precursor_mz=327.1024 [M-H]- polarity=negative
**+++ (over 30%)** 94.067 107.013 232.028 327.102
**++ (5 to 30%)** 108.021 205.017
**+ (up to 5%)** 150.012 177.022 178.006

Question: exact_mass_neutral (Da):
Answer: 328.1091
Question: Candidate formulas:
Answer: C13H18FN4O3P (-1.2 ppm), C14H18ClFN4O2 (-1.7 ppm), C17H17ClN4O (+1.8 ppm), C8H18F5N4O2P (+2.8 ppm), C12H17ClF4N4 (+5.8 ppm); 66 CHNOPSFCl formulas within 10 ppm
Question: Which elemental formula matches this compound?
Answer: C17H17ClN4O
Question: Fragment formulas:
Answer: 232.028 C11H7ClN3O-; 108.021 C4H2N3O-; 94.067 C6H8N-
Question: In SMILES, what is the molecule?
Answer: c1(Cn2cc(NC(=O)C3(C#N)CC(C)C3)cn2)ccc(Cl)cc1
Question: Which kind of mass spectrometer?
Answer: Bruker timsTOF Pro 2
Question: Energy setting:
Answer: 20/40/60 eV combined
Question: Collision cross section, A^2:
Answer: 188.6
